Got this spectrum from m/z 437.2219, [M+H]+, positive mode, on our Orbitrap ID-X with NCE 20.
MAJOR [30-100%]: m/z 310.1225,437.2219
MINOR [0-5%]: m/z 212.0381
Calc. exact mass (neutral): 436.2144
Give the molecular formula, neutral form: C21H32N4O4S
Fragment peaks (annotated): 310.1225 C14H20N3O3S+; 212.0381 C9H10NO3S+
Structure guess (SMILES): Cc1ccc(C(=O)N2CCN(CC(=O)N3CCCCCC3)CC2)cc1NS(C)(=O)=O
